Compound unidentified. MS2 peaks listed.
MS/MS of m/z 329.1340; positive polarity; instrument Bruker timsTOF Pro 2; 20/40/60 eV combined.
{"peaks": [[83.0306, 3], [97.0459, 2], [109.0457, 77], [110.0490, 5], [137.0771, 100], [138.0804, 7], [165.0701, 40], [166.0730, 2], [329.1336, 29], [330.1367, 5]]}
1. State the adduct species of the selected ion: [M+H]+
2. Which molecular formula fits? C15H21FN2O3S
3. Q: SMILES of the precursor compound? N1(C(=O)C(C)(C)c2cccc(F)c2)CCC(NS(C)(=O)=O)C1
